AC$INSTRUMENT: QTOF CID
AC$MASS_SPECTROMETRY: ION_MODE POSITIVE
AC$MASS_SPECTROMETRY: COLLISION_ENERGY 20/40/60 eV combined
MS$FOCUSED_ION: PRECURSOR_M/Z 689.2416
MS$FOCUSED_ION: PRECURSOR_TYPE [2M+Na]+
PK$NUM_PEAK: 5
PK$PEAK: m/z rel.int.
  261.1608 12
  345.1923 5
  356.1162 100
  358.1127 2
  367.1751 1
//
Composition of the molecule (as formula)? C15H19N5O2S
